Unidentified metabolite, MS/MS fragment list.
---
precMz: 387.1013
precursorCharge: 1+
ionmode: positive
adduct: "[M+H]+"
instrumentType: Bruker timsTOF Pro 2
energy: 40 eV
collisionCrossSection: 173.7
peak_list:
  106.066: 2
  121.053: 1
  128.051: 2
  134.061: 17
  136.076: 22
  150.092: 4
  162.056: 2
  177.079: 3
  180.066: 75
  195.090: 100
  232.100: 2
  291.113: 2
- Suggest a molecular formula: C19H18N2O5S
- Please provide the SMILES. COc1ccc(CCC(=O)O)cc1NS(=O)(=O)c1cccc2cccnc12
